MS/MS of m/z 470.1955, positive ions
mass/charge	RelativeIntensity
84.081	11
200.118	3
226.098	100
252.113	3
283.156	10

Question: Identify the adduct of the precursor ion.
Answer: [M+H]+
Question: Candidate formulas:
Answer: C24H28ClN5O3 (+0.3 ppm), C18H33Cl2F4N3O2 (-0.8 ppm), C27H29F2NO2S (-1.0 ppm), C25H23F4N5 (-1.6 ppm), C18H29ClN9O2P (+2.5 ppm); 110 CHNOPSFCl formulas within 5 ppm
Question: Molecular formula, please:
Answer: C24H28ClN5O3
Question: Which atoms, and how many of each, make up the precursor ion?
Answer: C24H29ClN5O3+
Question: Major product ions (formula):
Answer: 283.156 C16H19N4O+; 226.098 C13H12N3O+; 84.081 C5H10N+
Question: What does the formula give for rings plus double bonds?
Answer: 13
Question: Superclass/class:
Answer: Piperazines
Question: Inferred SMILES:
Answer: C1CN(C)CCN1c1cc(C)c2cc(NC(=O)Nc3cc(Cl)c(OC)cc3OC)ccc2n1
Question: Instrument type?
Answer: Orbitrap ID-X
Question: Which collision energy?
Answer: 45% (normalized)
